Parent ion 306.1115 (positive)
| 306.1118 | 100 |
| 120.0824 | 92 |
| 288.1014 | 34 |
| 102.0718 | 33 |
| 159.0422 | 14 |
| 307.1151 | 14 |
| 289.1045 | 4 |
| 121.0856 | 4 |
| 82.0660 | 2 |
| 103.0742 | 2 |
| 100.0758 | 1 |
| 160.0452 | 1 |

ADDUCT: [M+H]+
FORMULA: C14H15F4NO2
FRAGMENTS: 288.1014 C14H14F4NO+; 120.0824 C5H11FNO+; 102.0718 C5H9FN+
SMILES: O=C(Cc1cccc(C(F)(F)F)c1)N1CC(F)CC1CO
INSTRUMENT: Bruker timsTOF Pro 2
COLLISION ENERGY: 20 eV
CCS: 164.5
